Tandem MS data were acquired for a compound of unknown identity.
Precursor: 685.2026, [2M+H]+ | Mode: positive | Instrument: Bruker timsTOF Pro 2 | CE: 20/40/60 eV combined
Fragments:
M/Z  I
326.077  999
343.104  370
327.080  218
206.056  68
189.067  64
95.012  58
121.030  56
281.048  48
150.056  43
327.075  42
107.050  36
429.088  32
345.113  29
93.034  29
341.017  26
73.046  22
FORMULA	C16H14N4O5
SMILES	NC(=O)c1ccc(OCC(=O)NCc2noc(-c3ccco3)n2)cc1
